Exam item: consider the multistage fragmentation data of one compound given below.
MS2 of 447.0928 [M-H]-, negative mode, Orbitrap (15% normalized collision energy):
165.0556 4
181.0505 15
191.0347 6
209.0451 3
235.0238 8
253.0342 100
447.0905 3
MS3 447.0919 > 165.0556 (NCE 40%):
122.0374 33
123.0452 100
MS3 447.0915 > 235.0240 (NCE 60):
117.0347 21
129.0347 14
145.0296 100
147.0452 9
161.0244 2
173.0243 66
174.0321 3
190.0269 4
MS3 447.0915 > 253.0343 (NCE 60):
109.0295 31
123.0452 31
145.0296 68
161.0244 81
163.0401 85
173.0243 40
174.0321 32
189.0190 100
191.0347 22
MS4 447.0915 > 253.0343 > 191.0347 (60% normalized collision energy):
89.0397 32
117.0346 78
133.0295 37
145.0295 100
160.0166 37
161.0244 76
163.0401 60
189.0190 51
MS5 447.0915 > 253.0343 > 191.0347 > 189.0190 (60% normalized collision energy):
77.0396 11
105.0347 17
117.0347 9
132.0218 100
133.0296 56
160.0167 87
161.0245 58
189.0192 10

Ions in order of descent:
C21H19O11- -(C12H10O8)-> C9H9O3-
C21H19O11- -(C10H12O5)-> C11H7O6-
C21H19O11- -(C10H10O4)-> C11H9O7- -(CH2O3)-> C10H7O4- -(H2)-> C10H5O4-
1. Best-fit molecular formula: C21H20O11
2. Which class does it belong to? Phenylpropanoids and polyketides > Cinnamic acids and derivatives > Hydroxycinnamic acids and derivatives
3. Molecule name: Cimicifugic acid B
4. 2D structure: COc1ccc(C=CC(=O)OC(C(=O)O)C(O)(Cc2ccc(O)c(O)c2)C(=O)O)cc1O
5. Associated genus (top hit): Actaea
